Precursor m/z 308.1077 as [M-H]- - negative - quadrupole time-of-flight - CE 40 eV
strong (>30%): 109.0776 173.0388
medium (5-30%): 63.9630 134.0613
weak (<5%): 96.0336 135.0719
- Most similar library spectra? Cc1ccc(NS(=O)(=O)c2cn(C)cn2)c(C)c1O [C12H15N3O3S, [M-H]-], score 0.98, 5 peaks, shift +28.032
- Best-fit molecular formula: C14H19N3O3S
- SMILES: CCn1cc(S(=O)(=O)Nc2ccc(C)c(O)c2C)nc1C
